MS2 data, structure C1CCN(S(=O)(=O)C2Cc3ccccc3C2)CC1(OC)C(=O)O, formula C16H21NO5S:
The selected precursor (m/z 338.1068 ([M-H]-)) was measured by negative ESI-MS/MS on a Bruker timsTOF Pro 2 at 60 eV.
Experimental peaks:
m/z (Th),height
63.964,100.0
64.971,28.6
115.055,7.8
88.994,7.3
158.082,4.8
CCS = 176.6
